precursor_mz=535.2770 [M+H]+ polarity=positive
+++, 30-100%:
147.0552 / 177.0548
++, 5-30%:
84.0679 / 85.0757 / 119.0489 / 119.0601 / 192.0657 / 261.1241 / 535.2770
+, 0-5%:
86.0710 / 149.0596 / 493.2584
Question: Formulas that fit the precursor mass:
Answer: C26H44ClFN2O4S (+0.5 ppm), C27H34N8O4 (-1.1 ppm), C20H48ClN6O2PS2 (-1.7 ppm), C20H39F4N6O4P (-1.7 ppm), C17H41ClFN10O4P (-4.7 ppm); 147 CHNOPSFCl formulas within 5 ppm
Question: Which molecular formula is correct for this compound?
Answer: C27H34N8O4
Question: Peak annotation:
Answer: 177.0548 C10H9O3+, 147.0552 C8H7N2O+, 119.0489 C8H7O+
Question: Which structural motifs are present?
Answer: ester; amide; methoxy; tertiary amine; guanidine; benzene ring; piperazine
Question: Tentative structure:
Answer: COC(=O)c1cc(CN2CCN(C(=N)N)CC2)cc(C(=O)N2CCN(C(=O)c3ccc(C(=N)N)cc3)CC2)c1
Question: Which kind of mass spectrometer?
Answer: Orbitrap ID-X
Question: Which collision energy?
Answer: NCE 20/45/60 merged
